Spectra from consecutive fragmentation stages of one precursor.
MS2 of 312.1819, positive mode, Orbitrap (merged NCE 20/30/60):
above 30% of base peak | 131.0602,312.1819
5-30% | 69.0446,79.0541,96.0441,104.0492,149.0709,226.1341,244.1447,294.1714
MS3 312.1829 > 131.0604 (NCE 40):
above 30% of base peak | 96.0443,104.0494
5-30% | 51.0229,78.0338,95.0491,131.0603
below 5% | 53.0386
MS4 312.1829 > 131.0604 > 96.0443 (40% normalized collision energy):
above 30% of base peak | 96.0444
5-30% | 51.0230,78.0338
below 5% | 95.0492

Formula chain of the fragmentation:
C17H22N5O+ -(C9H15N3O)-> C8H7N2+
ADDUCT: [M+H]+
FORMULA: C17H21N5O
SMILES: OC1CC(Cn2cccn2)CC1NCc1cc2ccccn2n1
